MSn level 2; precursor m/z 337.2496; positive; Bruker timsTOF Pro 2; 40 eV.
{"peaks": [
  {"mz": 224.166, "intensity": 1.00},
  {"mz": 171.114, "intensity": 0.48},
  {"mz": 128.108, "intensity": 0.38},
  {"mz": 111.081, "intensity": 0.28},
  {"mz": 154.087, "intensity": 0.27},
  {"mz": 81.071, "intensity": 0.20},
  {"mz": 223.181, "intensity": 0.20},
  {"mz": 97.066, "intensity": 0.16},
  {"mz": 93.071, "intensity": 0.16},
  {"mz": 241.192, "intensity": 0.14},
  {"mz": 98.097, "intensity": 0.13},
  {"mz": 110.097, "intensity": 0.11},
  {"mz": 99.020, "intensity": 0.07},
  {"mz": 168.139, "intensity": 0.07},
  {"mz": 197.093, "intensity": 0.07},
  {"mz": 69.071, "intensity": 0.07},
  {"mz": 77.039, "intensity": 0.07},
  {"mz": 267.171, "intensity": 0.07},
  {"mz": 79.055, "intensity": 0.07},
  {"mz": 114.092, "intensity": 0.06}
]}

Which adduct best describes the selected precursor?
[M+H]+
Chemical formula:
C19H32N2O3
What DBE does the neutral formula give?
5
Proposed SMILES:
CC(C(=O)NCC1(CNC(=O)C(C)C2CC2)CCOCC1)C1CC1
